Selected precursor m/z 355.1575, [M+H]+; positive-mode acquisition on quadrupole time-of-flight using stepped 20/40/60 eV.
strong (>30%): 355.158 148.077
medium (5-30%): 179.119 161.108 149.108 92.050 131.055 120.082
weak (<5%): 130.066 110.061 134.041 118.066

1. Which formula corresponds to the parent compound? C19H19FN4O2
2. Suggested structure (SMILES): CN(C(=O)NCc1ccc(C#N)c(F)c1)C1CCOC1c1cccnc1
3. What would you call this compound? 1-[(4-cyano-3-fluorophenyl)methyl]-3-methyl-3-[(2R,3S)-2-(pyridin-3-yl)oxolan-3-yl]urea
